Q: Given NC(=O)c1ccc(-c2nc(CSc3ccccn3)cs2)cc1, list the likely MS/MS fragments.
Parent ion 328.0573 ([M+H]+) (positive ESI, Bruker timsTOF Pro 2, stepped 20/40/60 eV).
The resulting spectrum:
70.995	264
130.029	32
147.056	243
217.043	999	C11H9N2OS+
219.040	73
328.058	674	C16H14N3OS2+
Ion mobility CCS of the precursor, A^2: 175.8
